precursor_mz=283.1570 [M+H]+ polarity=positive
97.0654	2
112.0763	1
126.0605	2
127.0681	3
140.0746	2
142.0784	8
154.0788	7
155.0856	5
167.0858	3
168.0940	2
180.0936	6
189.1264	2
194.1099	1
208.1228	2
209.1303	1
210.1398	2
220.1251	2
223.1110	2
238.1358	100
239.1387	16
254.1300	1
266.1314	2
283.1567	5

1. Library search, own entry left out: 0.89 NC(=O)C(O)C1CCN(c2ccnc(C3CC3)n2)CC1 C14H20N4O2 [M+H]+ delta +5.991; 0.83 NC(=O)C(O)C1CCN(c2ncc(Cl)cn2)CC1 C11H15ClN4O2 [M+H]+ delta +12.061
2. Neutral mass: 282.1492
3. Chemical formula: C13H19FN4O2
4. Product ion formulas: 238.1358 C12H17FN3O+; 154.0788 C7H9FN3+; 142.0784 C6H9FN3+
5. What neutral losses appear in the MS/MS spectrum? CH3NO (formamide (or NH3 + CO)) to 238.1358
6. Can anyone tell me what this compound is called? 2-[1-(6-ethyl-5-fluoropyrimidin-4-yl)piperidin-4-yl]-2-hydroxyacetamide
7. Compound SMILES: C(C)c1ncnc(N2CCC(C(O)C(N)=O)CC2)c1F
8. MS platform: Bruker timsTOF Pro 2
9. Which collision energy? 40 eV
10. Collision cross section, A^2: 164.7
